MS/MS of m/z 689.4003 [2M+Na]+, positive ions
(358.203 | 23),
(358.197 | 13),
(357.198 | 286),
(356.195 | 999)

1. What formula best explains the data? C18H27N3O3
2. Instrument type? Bruker timsTOF Pro 2
3. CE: stepped 20/40/60 eV
4. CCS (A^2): 268.9
